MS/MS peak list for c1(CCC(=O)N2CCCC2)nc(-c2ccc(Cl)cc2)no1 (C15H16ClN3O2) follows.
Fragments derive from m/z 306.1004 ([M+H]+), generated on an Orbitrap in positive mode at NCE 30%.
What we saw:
strong (>30%): 154.0860
medium (5-30%): 100.0389 126.0910 [C7H12NO+]
weak (<5%): 72.0804 [C4H10N+] 112.0390 207.0321 [C10H8ClN2O+]
